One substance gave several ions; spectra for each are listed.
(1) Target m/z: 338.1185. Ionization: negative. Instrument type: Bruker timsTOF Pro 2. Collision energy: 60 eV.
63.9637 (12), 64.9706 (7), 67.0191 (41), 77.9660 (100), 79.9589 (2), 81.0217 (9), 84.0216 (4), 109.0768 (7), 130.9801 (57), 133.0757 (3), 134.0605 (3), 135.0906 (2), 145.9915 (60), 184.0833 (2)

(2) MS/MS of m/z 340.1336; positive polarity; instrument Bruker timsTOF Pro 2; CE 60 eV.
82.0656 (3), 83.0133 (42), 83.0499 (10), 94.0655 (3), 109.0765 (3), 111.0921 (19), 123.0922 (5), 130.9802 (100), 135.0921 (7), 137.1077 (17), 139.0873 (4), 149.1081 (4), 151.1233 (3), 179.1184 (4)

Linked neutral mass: 339.1258 from 338.1185 as [M-H]-; 339.1263 from 340.1336 as [M+H]+
Formula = C15H21N3O4S
Fragments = from the [M+H]+ precursor, 137.1077 C8H13N2+, 135.0921 C8H11N2+, 130.9802 C4H3O3S+, 111.0921 C6H11N2+, 83.0499 C5H7O+
Name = N-{[(2S,3R)-2-(1,3,5-trimethyl-1H-pyrazol-4-yl)oxolan-3-yl]methyl}furan-2-sulfonamide
Smiles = Cc1nn(C)c(C)c1C1OCCC1CNS(=O)(=O)c1ccco1
